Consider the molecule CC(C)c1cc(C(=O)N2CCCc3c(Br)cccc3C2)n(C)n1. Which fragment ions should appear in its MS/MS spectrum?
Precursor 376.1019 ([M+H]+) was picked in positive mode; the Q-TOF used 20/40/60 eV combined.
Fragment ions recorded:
376.103 (999), 182.981 (807), 109.040 (143), 151.087 (128), 334.056 (76), 104.063 (70), 130.078 (45), 103.055 (37), 129.070 (23)
